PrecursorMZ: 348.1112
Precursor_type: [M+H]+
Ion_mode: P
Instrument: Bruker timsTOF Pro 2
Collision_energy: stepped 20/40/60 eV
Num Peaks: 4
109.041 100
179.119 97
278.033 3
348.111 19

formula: C13H16F3N5OS
smiles: CCC(CC)n1nc(C(=O)Nc2nnc(C(F)(F)F)s2)cc1C
